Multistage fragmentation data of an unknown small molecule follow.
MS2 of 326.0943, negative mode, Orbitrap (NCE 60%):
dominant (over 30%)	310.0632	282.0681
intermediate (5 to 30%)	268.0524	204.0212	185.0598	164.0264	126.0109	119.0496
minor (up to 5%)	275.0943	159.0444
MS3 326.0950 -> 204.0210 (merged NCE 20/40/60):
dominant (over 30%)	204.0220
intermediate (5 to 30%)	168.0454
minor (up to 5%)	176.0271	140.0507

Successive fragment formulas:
C19H17ClNO2- -(C8H10O)-> C11H7ClNO-
What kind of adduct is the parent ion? [M-H]-. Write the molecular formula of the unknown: C19H18ClNO2. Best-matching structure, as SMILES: COc1ccc(C2CC(=O)C=C(Nc3ccc(Cl)cc3)C2)cc1. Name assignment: 3-(4-chloroanilino)-5-(4-methoxyphenyl)-2-cyclohexen-1-one.
